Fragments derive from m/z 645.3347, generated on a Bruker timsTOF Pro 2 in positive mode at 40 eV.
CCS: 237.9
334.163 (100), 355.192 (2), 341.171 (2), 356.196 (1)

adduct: [2M+Na]+
formula: C16H25NO5
